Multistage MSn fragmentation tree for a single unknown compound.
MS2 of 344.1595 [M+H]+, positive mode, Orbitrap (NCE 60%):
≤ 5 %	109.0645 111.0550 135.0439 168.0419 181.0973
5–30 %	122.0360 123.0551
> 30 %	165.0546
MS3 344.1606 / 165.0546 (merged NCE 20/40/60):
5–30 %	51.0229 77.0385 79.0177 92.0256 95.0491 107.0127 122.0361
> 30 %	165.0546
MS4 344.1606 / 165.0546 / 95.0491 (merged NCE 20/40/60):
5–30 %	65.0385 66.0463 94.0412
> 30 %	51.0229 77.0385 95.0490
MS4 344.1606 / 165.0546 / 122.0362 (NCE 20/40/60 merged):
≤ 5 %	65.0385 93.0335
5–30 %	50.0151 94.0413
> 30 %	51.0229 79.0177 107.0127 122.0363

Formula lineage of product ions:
C18H22N3O4+, minus C9H13N3O gives C9H9O3+, minus C3H2O2 gives C6H7O+
C18H22N3O4+, minus C9H13N3O gives C9H9O3+, minus C2H3O gives C7H6O2+
Question: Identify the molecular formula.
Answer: C18H21N3O4
Question: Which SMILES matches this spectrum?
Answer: COc1cc(OC)ccc1C(=O)N1CC(Cn2nc(C)ccc2=O)C1
